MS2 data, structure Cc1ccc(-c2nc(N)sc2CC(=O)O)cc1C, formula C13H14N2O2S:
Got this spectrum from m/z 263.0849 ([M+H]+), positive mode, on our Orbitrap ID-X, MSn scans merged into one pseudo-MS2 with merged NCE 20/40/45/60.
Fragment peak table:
strong (>30%): 115.0541 128.0620 141.0698 142.0776 158.0963 159.0262 160.0341 175.0576 202.0558 263.0845
medium (5-30%): 161.0419 189.0480
